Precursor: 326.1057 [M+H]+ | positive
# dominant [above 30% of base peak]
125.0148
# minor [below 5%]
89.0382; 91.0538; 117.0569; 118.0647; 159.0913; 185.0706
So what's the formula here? C18H16ClN3O. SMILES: Cc1cc(C(=O)NCc2ccc(Cl)cc2)n(-c2ccccc2)n1. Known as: N-[(4-CHLOROPHENYL)METHYL]-3-METHYL-1-PHENYL-1H-PYRAZOLE-5-CARBOXAMIDE. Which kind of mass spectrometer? Orbitrap ID-X. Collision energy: 60% (normalized).
